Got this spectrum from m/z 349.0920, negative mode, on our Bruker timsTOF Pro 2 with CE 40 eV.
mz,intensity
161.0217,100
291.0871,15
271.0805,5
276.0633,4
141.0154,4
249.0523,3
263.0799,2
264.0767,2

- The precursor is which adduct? [M-H]-
- Elemental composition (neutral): C16H13F3N4O2
- Which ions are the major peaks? 291.0871 C14H10F3N4-; 271.0805 C14H9F2N4-; 161.0217 C7H4F3O-
- Does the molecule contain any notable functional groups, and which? amide; benzene ring; pyridine; pyrazole; trifluoromethyl
- Structure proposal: Cc1n[nH]c2ncc(NC(=O)COc3ccc(C(F)(F)F)cc3)cc12
- Which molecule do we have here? N-{3-methyl-1H-pyrazolo[3,4-b]pyridin-5-yl}-2-[4-(trifluoromethyl)phenoxy]acetamide
